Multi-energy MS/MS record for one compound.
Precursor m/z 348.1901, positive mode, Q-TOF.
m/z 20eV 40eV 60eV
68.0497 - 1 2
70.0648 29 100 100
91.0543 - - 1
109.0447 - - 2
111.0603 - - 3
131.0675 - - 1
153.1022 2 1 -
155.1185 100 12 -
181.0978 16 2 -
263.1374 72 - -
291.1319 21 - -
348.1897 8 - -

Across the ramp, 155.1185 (C8H15N2O+) is the base peak at the low end and 70.0648 (C4H8N+) at the high end.
Q: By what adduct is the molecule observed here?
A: [M+H]+
Q: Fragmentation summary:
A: 291.1319 C13H18F3N2O2+; 263.1374 C12H18F3N2O+; 181.0978 C9H13N2O2+; 155.1185 C8H15N2O+; 70.0648 C4H8N+
Q: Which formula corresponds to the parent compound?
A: C16H24F3N3O2
Q: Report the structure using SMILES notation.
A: O=C(NC1CC1)C1CCCN1C(=O)NC(C1CCCC1)C(F)(F)F
